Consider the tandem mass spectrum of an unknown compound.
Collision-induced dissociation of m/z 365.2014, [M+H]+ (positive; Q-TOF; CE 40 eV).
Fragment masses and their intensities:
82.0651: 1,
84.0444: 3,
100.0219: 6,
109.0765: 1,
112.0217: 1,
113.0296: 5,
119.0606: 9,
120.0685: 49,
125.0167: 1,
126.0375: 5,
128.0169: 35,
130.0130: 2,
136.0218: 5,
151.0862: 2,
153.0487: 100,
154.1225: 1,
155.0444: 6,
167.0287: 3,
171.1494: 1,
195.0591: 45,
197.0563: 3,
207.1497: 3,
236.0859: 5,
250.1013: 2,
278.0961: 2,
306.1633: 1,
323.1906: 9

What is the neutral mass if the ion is [M+H]+? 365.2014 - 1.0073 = 364.1941 Da.
Against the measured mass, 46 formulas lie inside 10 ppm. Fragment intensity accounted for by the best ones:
C18H28N4O2S +2.3 ppm, 94%
C13H29ClN8S +4.6 ppm, 77%
C11H25FN10OS +6.5 ppm, 92%
Given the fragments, C18H28N4O2S is the most plausible formula (+2.3 ppm; RDBE 7).
With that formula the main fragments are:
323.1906 C16H27N4OS+, loss of ketene (C2H2O)
236.0859 C11H14N3OS+, loss of C7H15NO
195.0591 C9H11N2OS+, loss of C9H18N2O
153.0487 C7H9N2S+, loss of C11H20N2O2
136.0218 C7H6NS+, loss of C11H23N3O2
120.0685 C7H8N2+, loss of C11H21N2O2S
100.0219 C4H6NS+, loss of C14H23N3O2
It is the C18H28N4O2S compound drawn as CC(=O)N(c1nc(CNC2CCC(=O)NC2C(C)(C)C)cs1)C1CC1.
Be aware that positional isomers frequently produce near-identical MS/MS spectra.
